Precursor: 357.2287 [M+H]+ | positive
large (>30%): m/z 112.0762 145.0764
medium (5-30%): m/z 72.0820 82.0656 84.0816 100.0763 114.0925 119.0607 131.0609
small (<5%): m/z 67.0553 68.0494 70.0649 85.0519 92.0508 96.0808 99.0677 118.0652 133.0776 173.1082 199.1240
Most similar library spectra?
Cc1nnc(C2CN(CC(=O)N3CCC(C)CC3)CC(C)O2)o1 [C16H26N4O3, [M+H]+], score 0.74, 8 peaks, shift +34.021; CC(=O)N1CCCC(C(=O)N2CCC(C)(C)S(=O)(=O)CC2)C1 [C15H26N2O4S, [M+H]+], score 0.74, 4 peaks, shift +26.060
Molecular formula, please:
C20H28N4O2
Any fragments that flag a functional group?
100.0763 = methylene-morpholinium
Tentative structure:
CC(C(=O)N(CC1CC1)CC1CN(C)CCO1)n1cnc2ccccc21
Which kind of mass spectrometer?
Bruker timsTOF Pro 2
Which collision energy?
60 eV
CCS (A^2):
187.9
